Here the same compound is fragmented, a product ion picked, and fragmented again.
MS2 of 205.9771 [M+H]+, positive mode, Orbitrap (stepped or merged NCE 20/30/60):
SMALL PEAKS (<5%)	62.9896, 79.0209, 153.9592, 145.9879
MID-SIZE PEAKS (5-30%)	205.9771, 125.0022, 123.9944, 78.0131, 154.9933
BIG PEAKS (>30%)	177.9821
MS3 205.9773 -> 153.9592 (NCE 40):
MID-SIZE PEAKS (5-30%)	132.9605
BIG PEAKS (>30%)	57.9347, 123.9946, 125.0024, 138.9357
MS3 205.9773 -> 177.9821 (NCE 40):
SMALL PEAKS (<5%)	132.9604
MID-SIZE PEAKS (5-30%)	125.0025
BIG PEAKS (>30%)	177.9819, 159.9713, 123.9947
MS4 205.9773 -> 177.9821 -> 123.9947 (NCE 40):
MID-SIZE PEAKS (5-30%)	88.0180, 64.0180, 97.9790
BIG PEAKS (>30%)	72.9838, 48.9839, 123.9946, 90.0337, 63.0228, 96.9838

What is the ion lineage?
C7H6Cl2NO2+ -(CO)-> C6H6Cl2NO+ -(ClH3O)-> C6H3ClN+
Composition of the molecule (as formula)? C7H5Cl2NO2. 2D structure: O=C(O)Cc1ncc(Cl)cc1Cl.
